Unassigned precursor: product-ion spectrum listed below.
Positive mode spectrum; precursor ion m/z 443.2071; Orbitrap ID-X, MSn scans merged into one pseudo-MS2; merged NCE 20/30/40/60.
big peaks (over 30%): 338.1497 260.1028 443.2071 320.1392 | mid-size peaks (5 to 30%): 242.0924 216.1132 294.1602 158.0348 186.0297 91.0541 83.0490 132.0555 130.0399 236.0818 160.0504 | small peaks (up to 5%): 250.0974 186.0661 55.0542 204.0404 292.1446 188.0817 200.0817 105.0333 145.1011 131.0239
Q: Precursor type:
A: [M+H]+
Q: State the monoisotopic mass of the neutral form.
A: 442.2005
Q: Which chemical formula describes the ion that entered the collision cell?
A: C26H27N4O3+
Q: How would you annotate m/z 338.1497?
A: C19H20N3O3+
Q: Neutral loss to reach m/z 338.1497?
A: C7H7N
Q: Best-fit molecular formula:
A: C26H26N4O3
Q: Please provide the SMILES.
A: COc1cccc(NC(=O)c2cnn3c2NC2=C(C(=O)CC(C)(C)C2)C3c2ccccc2)c1
